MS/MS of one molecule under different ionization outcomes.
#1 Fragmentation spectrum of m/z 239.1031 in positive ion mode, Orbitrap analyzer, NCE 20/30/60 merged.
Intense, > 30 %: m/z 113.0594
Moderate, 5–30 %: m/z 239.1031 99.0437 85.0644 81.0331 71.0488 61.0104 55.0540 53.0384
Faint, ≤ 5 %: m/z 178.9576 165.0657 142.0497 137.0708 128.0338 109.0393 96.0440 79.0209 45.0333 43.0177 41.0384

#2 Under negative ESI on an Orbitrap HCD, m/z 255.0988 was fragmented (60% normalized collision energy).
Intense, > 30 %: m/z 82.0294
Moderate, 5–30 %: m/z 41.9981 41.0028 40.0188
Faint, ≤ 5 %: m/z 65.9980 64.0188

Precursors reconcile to 256.1064 from 239.1031 as [M+H-H2O]+, 256.1061 from 255.0988 as [M-H]-.
Anyone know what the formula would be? C11H16N2O5. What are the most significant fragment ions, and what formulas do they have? from the [M-H]- precursor, 82.0294 C4H4NO-; 65.9980 C3NO-; 41.9981 CNO-; 41.0028 C2HO-; 40.0188 C2H2N-. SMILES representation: COCC(C)(CC(=O)O)NC(=O)c1cc(C)on1.
